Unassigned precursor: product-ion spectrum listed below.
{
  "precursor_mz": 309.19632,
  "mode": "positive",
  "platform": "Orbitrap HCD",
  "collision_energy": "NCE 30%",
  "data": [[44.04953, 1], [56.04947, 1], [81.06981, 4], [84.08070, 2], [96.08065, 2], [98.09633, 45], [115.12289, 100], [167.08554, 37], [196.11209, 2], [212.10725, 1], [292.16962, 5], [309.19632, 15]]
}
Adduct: [M+H]+
Neutral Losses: H3N (ammonia) to 292.16962
Formula: C20H24N2O
Smiles: CC1CC(CN)CN1C(=O)Cc1ccc(-c2ccccc2)cc1
